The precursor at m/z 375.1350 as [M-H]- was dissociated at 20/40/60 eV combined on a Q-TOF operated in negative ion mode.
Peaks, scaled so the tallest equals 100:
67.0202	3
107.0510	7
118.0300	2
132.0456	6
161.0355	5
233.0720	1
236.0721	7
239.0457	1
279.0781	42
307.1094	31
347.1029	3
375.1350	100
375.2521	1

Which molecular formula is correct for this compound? C22H20N2O4. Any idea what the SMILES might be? Cc1cccc2c1OCCC2NC(=O)c1cccc(NC(=O)c2ccco2)c1.
